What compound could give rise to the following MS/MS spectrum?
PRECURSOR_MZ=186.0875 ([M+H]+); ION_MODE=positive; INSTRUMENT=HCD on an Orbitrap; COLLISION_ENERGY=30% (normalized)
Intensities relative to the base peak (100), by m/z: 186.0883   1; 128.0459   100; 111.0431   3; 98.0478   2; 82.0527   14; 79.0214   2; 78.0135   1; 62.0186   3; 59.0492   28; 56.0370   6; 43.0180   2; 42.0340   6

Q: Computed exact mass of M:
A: 185.0800
Q: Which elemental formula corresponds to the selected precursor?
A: C7H12N3O3+
Q: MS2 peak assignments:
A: 128.0459 C4H6N3O2+, 82.0527 C4H6N2+, 59.0492 C3H7O+
Q: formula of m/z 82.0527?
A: C4H6N2+
Q: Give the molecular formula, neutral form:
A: C7H11N3O3
Q: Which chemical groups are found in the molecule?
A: alcohol; nitro; imidazole
Q: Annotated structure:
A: Cc1ncc([N+](=O)[O-])n1CC(C)O
Q: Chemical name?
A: Secnidazole
